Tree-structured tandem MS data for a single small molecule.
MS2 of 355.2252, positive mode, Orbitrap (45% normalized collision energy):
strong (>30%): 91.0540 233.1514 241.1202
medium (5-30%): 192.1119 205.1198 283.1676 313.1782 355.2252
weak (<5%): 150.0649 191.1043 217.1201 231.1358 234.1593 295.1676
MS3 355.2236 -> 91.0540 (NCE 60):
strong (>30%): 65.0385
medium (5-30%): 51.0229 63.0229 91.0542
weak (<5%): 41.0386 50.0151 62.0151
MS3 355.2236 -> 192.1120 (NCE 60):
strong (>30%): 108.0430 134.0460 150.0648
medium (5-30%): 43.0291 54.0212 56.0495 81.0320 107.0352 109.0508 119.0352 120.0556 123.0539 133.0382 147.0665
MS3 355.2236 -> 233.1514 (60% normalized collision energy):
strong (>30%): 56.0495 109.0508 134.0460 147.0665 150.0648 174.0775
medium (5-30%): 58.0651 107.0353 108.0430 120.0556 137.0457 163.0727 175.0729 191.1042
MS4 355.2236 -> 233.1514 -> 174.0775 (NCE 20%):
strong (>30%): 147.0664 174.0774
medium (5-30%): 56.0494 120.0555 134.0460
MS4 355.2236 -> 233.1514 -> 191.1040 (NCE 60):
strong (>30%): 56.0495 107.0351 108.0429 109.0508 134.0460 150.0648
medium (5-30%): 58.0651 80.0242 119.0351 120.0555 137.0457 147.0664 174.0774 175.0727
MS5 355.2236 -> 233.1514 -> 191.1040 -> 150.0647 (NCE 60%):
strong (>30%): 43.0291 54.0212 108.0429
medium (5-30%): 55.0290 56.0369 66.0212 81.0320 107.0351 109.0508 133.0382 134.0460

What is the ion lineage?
C19H27N6O+ -(C12H20N6O)-> C7H7+
C19H27N6O+ -(C11H15O)-> C8H12N6+
C19H27N6O+ -(C8H10O)-> C11H17N6+ -(C3H9N)-> C8H8N5+
C19H27N6O+ -(C8H10O)-> C11H17N6+ -(C3H6)-> C8H11N6+ -(C3H5)-> C5H6N6+
PRECURSOR_TYPE: [M+H]+. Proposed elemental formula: C19H26N6O. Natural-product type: Alkaloids / Pseudoalkaloids. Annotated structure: CCC(CO)Nc1nc(NCc2ccccc2)c2ncn(C(C)C)c2n1. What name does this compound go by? roscovitine. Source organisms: Ophioparma ventosa.
